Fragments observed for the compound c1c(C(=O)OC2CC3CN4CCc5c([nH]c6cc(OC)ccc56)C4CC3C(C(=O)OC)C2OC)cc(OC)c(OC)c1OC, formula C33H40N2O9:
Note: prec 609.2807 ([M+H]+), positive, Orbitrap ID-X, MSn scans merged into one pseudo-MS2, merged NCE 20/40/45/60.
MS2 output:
strong (>30%): 131.0728 130.0650 159.0677 174.0913 195.0650
medium (5-30%): 103.0541 95.0491 152.0466 77.0385 151.0389 192.1017 53.0385 143.0728 236.1280 132.0807 609.2797
